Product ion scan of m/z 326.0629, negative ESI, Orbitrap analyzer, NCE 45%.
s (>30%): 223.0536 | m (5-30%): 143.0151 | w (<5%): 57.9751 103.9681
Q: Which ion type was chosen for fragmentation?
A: [M-H]-
Q: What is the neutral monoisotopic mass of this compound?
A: 327.0711
Q: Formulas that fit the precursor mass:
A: C14H10FN7S (-0.2 ppm), C12H13N3O8 (-0.3 ppm), C13H17N3O3S2 (-2.9 ppm), C11H17ClF2N3O2P (-4.0 ppm); 38 CHNOPSFCl formulas within 5 ppm
Q: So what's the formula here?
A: C13H17N3O3S2
Q: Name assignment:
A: N-[5-(methoxymethyl)-1,3,4-thiadiazol-2-yl]-2,4,6-trimethylbenzenesulfonamide
Q: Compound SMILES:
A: COCc1nnc(NS(=O)(=O)c2c(C)cc(C)cc2C)s1
